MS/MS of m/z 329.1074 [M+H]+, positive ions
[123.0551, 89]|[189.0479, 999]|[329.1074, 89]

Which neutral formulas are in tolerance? C7H16F4N4O6 (-1.4 ppm), C13H23ClFO4P (-1.6 ppm), C16H16N4O2S (+2.2 ppm); 33 CHNOPSFCl formulas within 5 ppm
Molecular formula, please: C16H16N4O2S
Putative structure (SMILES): CCn1nccc1C(=O)OC1CN(c2nc3ccccc3s2)C1
MS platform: Orbitrap ID-X
CE: 30% (normalized)
